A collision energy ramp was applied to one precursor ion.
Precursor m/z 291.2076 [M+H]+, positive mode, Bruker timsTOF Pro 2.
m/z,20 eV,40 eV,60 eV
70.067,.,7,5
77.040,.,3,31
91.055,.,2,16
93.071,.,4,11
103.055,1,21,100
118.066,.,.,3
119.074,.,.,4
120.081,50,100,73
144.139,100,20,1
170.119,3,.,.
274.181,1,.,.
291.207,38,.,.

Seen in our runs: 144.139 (C8H18NO+) tops the low-energy scan, 103.055 (C8H7+) tops the high-energy scan.
- Fragment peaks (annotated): 144.139 C8H18NO+; 120.081 C8H10N+; 103.055 C8H7+; 93.071 C7H9+; 91.055 C7H7+; 77.040 C6H5+
- Deduce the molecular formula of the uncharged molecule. C17H26N2O2
- Structural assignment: CC(C)COC1CCN(C(=O)C(N)Cc2ccccc2)C1
- Which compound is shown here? 2-amino-1-[3-(2-methylpropoxy)pyrrolidin-1-yl]-3-phenylpropan-1-one
